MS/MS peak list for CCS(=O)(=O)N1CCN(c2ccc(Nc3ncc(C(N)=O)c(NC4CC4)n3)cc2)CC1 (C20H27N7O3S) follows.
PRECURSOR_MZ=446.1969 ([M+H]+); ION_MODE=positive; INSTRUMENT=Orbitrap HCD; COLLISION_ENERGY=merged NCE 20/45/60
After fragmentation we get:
(56.0493, 6)(C3H6N+) (239.0933, 64)(C13H11N4O+) (252.1248, 12)(C14H14N5+) (266.1406, 47)(C15H16N5+) (268.1121, 7) (280.1198, 10)(C15H14N5O+) (281.1279, 20) (294.1359, 100)(C16H16N5O+) (308.1751, 14) (311.1626, 13)(C16H19N6O+) (336.1702, 27) (446.1970, 51)(C20H28N7O3S+).
